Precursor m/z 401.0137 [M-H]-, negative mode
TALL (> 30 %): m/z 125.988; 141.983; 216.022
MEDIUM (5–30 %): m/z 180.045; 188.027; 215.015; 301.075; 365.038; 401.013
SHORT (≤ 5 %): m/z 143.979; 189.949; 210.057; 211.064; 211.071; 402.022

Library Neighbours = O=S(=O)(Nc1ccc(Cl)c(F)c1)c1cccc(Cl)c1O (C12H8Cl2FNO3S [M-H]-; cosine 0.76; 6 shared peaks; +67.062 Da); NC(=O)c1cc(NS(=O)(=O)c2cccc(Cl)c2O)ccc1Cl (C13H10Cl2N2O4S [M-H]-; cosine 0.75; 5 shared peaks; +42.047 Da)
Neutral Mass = 402.0208
Formula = C16H16Cl2N2O4S
Fragments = 365.038 C16H14ClN2O4S-; 211.064 C10H12ClN2O-
Name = 4-chloro-3-(3-chloro-2-hydroxybenzenesulfonamido)-N-(propan-2-yl)benzamide
Smiles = C(=O)(NC(C)C)c1ccc(Cl)c(NS(=O)(=O)c2cccc(Cl)c2O)c1
Instrument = Bruker timsTOF Pro 2
Collision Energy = 40 eV
Ccs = 185.0
